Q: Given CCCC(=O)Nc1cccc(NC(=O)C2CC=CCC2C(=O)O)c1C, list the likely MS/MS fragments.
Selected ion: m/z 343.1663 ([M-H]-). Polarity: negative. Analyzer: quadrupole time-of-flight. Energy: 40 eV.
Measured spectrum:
HIGH (over 30%): 191.119 [C11H15N2O-] 121.077 [C7H9N2-] 173.108 [C11H13N2-]
MID (5 to 30%): 107.050 [C7H7O-] 217.098 [C12H13N2O2-] 151.040 [C8H7O3-] 147.056 [C8H7N2O-] 299.177 [C18H23N2O2-]
LOW (up to 5%): 211.123 229.137 [C14H17N2O-]
CCS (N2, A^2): 189.8
